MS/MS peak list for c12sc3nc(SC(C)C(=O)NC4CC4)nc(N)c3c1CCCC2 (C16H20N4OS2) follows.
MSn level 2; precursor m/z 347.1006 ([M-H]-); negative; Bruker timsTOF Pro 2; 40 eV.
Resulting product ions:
	m/z: 81.0451; i: 11
	m/z: 86.9913; i: 5; ann: C3H3OS-
	m/z: 150.0376; i: 58
	m/z: 174.0129; i: 4; ann: C8H4N3S-
	m/z: 176.0403; i: 3; ann: C9H8N2S-
	m/z: 177.0497; i: 4
	m/z: 202.0431; i: 12; ann: C10H8N3S-
	m/z: 204.0597; i: 5; ann: C10H10N3S-
	m/z: 220.0562; i: 4
	m/z: 231.0709; i: 3
	m/z: 236.0316; i: 26; ann: C10H10N3S2-
	m/z: 259.1018; i: 100
Collision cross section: 183.9
